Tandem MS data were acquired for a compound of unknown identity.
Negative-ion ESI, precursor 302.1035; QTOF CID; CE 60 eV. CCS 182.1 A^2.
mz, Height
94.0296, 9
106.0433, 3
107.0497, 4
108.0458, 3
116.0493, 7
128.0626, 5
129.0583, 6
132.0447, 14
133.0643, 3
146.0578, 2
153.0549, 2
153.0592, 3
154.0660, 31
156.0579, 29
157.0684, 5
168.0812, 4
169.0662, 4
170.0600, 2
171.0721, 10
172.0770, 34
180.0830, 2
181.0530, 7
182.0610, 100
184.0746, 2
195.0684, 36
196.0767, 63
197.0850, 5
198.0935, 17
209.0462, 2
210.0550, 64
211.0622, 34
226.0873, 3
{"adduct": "[M-H]-", "neutral_mass": "303.1107", "precursor_ion": "C16H16NO5-", "fragments": "210.0550 C13H8NO2-, 198.0935 C13H12NO-, 196.0767 C13H10NO-, 132.0447 C8H6NO-, 94.0296 C5H4NO-", "formula": "C16H17NO5", "rdbe": "9", "groups": "carboxylic acid; amide; methoxy; benzene ring; furan", "smiles": "COc1ccc(C)cc1C(=O)NCc1cc(C(=O)O)c(C)o1"}
